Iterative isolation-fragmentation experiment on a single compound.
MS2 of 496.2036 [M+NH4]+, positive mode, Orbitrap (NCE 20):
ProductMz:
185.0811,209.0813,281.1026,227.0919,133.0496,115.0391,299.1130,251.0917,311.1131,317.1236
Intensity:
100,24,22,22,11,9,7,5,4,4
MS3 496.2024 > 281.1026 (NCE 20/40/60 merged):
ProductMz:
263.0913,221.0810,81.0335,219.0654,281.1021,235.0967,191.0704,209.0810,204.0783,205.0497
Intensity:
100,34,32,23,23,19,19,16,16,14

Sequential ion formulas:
C20H34NO13+ -(C6H17NO7)-> C14H17O6+
{"formula": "C20H30O13", "class": "Organooxygen compounds / Carbohydrates and carbohydrate conjugates", "smiles": "COc1cc(OC2OC(COC3OCC(O)(CO)C3O)C(O)C(O)C2O)cc(OC)c1OC", "name": "Kelampayoside A", "reported_from": "Nauclea orientalis, Betula maximowicziana, Betula ermanii, Acer saccharum and 1 more"}
